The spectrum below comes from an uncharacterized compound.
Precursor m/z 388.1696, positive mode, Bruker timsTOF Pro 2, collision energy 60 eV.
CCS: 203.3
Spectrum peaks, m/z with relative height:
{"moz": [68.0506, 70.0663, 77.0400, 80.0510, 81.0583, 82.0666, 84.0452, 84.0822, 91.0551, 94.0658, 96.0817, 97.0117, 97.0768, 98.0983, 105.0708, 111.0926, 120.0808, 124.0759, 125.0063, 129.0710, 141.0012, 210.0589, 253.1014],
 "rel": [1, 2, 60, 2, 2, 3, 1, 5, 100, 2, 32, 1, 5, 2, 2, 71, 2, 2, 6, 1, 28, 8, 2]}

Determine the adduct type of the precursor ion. [M+H]+
Neutral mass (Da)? 387.1617
Can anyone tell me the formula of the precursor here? C20H26N3O3S+
Assign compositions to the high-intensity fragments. 141.0012 C6H5O2S+, 111.0926 C6H11N2+, 96.0817 C6H10N+, 91.0551 C7H7+, 77.0400 C6H5+
Write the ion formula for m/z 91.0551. C7H7+
What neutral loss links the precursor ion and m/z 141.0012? C14H21N3O
Which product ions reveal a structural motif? 91.0551 = benzyl/tropylium, 84.0822 = tetrahydropyridinium (piperidine type), 77.0400 = phenyl
MolecularFormula: C20H25N3O3S
Total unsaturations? 10
Detected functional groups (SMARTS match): amide; tertiary amine; sulfonamide; benzene ring; piperidine
Connectivity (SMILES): O=C(CN1CCC(NS(=O)(=O)c2ccccc2)CC1)NCc1ccccc1
